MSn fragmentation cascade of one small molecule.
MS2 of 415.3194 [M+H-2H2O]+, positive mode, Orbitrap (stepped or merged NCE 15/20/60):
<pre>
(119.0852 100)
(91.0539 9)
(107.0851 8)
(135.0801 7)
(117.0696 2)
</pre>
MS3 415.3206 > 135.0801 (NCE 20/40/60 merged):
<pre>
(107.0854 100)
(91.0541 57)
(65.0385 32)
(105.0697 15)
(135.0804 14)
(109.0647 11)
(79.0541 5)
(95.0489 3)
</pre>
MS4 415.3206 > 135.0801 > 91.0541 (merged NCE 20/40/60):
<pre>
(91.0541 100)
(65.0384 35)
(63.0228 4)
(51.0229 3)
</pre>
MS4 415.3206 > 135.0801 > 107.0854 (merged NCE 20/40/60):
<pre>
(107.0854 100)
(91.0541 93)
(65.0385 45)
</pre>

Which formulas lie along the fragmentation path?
C27H43O3+ -(C18H32O2)-> C9H11O+ -(C2H4O)-> C7H7+
C27H43O3+ -(C18H32O2)-> C9H11O+ -(CO)-> C8H11+
FORMULA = C27H46O5
CLASS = Bile acids, alcohols and derivatives
SMILES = CCC1C(O)C2C(CC(O)C3(C)C(C(C)CC(C)C(=O)O)CCC23)C2(C)CCC(O)CC12
